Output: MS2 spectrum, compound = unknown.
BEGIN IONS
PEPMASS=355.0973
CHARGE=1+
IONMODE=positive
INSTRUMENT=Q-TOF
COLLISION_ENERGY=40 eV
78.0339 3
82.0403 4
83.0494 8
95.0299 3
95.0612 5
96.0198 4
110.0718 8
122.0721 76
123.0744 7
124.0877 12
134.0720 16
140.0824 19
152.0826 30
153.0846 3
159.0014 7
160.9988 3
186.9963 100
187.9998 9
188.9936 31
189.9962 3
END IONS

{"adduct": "[M+H]+", "formula": "C15H16ClFN4O3", "smiles": "COc1cc(Cl)c(F)c(C(=O)NCC2CCOC2c2ncn[nH]2)c1"}
